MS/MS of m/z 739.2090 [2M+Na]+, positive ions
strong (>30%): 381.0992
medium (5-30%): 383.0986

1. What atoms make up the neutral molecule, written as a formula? C16H20ClFN2O4
2. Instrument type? Bruker timsTOF Pro 2
3. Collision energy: 60 eV
4. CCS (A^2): 258.9
